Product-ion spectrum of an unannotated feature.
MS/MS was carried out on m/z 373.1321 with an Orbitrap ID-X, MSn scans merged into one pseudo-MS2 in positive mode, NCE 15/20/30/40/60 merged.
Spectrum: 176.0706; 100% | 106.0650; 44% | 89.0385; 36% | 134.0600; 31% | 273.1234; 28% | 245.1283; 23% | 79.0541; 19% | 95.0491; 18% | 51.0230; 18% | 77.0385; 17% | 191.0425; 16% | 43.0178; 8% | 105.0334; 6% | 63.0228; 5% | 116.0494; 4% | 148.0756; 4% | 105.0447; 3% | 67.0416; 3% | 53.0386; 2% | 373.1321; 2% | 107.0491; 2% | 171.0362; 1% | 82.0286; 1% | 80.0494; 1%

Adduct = [M+H]+
Formula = C18H20N4O3S
Smiles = CC(=O)NCc1ccc(C(=O)N2CCCC2C(=O)Nc2nccs2)cc1
